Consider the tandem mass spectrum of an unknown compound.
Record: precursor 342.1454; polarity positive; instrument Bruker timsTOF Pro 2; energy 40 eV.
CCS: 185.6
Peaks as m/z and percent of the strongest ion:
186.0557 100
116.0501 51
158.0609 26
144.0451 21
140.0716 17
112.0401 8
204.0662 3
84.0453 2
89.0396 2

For [M+H]+ the neutral molecule weighs 342.1454 - 1.0073 = 341.1381.
Filtering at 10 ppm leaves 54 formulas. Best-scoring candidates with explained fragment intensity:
C11H19N9O2S -0.3 ppm, 100%
C9H21FN7O4P +1.3 ppm, 68%
C18H19N3O4 +1.7 ppm, 100%
C12H20N7O3P +4.7 ppm, 100%
C11H16FN9O3 +6.2 ppm, 100%
Candidate C18H19N3O4 preferred (+1.7 ppm, RDBE 11); candidates such as C11H19N9O2S achieve the same coverage only with more heteroatom kinds.
Assign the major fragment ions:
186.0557 C11H8NO2+, loss of C7H12N2O2
158.0609 C10H8NO+, loss of C8H12N2O3
144.0451 C9H6NO+, loss of C9H14N2O3
140.0716 C7H10NO2+, loss of C11H10N2O2
116.0501 C8H6N+, loss of C10H14N2O4
Q: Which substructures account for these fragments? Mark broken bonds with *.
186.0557 *C(=O)c1nc(-c2ccccc2)oc1C
158.0609 *c1nc(-c2ccccc2)oc1C
144.0451 *c1nc(-c2ccccc2)oc1*
140.0716 *CCCN1C(=O)CCC1=O
Assigned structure Cc1oc(-c2ccccc2)nc1C(=O)NCCCN1C(=O)CCC1=O; molecular formula C18H19N3O4.
